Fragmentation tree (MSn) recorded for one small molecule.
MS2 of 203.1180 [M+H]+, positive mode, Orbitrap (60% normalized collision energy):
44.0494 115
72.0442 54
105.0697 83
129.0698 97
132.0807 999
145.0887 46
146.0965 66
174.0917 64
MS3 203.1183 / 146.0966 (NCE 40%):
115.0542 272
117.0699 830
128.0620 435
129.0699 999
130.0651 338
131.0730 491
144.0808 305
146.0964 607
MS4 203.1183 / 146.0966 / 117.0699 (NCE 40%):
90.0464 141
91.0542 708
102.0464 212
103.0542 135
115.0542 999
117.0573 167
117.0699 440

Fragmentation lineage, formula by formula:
C12H15N2O+, minus C2H3NO gives C10H12N+, minus CH3N gives C9H9+
What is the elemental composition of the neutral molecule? C12H14N2O
Structure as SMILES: O=C1CNCC2c3ccccc3CCN12
Which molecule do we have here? L-Praziquanamine
